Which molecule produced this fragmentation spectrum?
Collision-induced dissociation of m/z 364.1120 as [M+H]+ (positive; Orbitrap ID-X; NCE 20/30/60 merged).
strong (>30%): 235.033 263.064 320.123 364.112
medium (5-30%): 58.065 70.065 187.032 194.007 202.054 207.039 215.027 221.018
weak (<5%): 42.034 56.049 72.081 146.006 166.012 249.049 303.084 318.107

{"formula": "C17H18FN3O3S", "groups": "carboxylic acid; tertiary amine; aniline nitrogen; thioether; benzene ring; pyridine; piperazine", "name": "Rufloxacin", "smiles": "CN1CCN(c2c(F)cc3c(=O)c(C(=O)O)cn4c3c2SCC4)CC1"}
